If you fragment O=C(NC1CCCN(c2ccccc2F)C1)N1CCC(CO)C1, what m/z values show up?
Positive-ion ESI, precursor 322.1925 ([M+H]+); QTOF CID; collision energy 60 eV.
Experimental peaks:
67.055 50 C5H7+
95.030 192 C6H4F+
102.035 48
102.092 59 C5H12NO+
109.046 109 C7H6F+
122.041 999 C7H5FN+
124.057 259 C7H7FN+
130.066 57
135.049 61 C8H6FN+
136.057 313 C8H7FN+
148.056 129 C9H7FN+
150.072 410 C9H9FN+
162.072 62 C10H9FN+
163.079 59 C10H10FN+
176.088 103 C11H11FN+
178.104 464 C11H13FN+
